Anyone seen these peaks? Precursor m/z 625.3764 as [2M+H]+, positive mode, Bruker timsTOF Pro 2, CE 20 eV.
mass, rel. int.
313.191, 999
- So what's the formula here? C19H24N2O2
- Main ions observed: 313.191 C19H25N2O2+
- DBE: 9
